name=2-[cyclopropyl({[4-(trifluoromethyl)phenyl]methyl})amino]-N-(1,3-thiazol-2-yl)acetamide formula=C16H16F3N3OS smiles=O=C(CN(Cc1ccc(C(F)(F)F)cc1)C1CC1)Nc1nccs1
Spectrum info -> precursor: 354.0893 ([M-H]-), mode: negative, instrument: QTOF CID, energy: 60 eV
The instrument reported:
high: m/z 97.994 99.002
mid: m/z 65.014 140.051
low: m/z 71.993 140.055
Ion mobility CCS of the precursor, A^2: 182.5
